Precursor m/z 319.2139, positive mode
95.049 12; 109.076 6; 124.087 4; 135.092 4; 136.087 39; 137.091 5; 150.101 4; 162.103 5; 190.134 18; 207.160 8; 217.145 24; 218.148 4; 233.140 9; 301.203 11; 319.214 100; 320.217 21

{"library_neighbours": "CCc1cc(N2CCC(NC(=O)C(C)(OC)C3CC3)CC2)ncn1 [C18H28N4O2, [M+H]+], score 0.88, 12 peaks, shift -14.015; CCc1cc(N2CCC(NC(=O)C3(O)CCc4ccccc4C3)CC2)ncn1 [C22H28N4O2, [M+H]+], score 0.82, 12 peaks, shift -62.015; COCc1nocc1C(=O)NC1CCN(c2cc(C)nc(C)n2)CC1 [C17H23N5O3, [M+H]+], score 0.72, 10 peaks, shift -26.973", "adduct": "[M+H]+", "formula": "C17H26N4O2", "fragments": "301.203 C17H25N4O+, 217.145 C12H17N4+, 190.134 C11H16N3+, 136.087 C7H10N3+, 95.049 C6H7O+", "smiles": "Cc1cc(N2CCC(NC(=O)C(C)(O)C3CC3)CC2)nc(C)n1", "instrument": "Bruker timsTOF Pro 2", "collision_energy": "20/40/60 eV combined", "ccs": "185.5"}
